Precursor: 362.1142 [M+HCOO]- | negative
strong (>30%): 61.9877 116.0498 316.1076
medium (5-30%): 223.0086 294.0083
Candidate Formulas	C12H25Cl2NO4 (-0.2 ppm), C19H15N3O2 (-1.4 ppm), C12H20F4NO2P (-2.5 ppm), C9H21FN3O6P (+2.5 ppm); 28 CHNOPSFCl formulas within 5 ppm
Formula	C19H15N3O2
Fragments	316.1076 C19H14N3O2-
Instrument	Orbitrap ID-X
Collision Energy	merged NCE 20/30/60
